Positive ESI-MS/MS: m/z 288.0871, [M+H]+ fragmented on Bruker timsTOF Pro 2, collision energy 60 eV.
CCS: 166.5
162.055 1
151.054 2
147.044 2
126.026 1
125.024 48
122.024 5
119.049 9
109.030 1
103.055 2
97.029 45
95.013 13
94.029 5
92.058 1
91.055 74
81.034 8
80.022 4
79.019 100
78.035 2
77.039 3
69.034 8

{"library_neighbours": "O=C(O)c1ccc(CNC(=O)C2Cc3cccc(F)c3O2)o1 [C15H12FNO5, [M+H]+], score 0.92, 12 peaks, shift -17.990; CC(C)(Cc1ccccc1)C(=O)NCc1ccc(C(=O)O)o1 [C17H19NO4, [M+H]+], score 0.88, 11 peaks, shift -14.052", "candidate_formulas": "C8H13N7O3S (-0.8 ppm), C15H13NO5 (+1.6 ppm), C10H16F3NO3S (-1.7 ppm), C8H11ClFN9 (-4.1 ppm), C6H12F3N7OS (+7.7 ppm); 34 CHNOPSFCl formulas within 10 ppm", "formula": "C15H13NO5", "fragments": "125.024 C6H5O3+; 119.049 C8H7O+; 97.029 C5H5O2+; 95.013 C5H3O2+; 91.055 C7H7+; 81.034 C5H5O+; 79.019 C5H3O+; 69.034 C4H5O+", "diagnostic_ions": "91.055 = benzyl/tropylium, 77.039 = phenyl", "rdbe": "10", "smiles": "O=C(O)c1ccc(CNC(=O)C2Cc3ccccc3O2)o1"}
